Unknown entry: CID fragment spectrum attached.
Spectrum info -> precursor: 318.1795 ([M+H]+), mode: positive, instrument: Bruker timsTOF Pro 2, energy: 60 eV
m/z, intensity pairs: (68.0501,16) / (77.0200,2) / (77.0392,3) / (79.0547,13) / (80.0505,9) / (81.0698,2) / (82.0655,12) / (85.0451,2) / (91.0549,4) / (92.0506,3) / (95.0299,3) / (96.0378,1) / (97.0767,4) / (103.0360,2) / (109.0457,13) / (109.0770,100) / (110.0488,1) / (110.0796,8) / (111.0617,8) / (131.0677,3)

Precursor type [M+H]+; M(neutral) = 318.1795 - 1.0073 = 317.1722 Da.
Mass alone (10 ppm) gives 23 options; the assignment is C15H22F3N3O, error +2.3 ppm, RDBE 5.
Working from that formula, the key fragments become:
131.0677 C7H9F2+, loss of C8H14FN3O
97.0767 C5H9N2+, loss of C10H14F3NO
82.0655 C5H8N+, loss of C10H15F3N2O
79.0547 C6H7+, loss of C9H16F3N3O
68.0501 C4H6N+, loss of C11H17F3N2O
Proposed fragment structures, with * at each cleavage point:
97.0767 *n1nc(C)cc1C
79.0547 *C1CCCCC1*
Conclusion: 2-(3,5-dimethyl-1H-pyrazol-1-yl)-N-methyl-N-[(1S,2R)-2-(trifluoromethyl)cyclohexyl]acetamide, C15H22F3N3O, Cc1cc(C)n(CC(=O)N(C)C2CCCCC2C(F)(F)F)n1.
